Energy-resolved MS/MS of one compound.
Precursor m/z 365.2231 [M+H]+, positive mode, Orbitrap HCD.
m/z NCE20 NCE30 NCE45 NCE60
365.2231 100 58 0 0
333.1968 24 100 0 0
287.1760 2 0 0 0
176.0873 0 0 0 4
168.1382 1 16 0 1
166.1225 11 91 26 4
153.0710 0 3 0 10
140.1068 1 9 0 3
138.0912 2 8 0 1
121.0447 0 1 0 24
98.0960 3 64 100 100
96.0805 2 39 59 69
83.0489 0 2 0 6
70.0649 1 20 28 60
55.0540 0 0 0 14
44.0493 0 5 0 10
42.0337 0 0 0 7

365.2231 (C20H30FN2O3+) dominates at low energy and 98.0960 (C6H12N+) at high energy.
{"formula": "C20H29FN2O3", "smiles": "COC(C)(C(=O)NC1CCN(CC2CCOC2)CC1)c1ccccc1F"}
